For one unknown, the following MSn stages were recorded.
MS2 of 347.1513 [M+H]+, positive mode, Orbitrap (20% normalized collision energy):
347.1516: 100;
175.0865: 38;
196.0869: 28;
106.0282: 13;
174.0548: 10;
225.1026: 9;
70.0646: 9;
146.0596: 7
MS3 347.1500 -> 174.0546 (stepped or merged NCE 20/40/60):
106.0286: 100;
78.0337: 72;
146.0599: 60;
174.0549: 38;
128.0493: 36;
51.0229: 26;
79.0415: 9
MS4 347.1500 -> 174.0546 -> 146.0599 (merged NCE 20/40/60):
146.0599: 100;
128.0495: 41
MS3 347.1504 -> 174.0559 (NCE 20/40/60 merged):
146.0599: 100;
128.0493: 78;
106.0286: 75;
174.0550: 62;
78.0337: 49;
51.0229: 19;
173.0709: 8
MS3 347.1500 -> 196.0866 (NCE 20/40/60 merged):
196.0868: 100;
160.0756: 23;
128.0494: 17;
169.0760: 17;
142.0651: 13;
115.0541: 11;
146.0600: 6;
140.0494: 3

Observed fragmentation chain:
C20H19N4O2+ -(C8H9NO2)-> C12H10N3+
FORMULA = C20H18N4O2
SMILES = O=C(NC1CCN(C(=O)c2ccncc2)C1)c1ccc2ccccc2n1
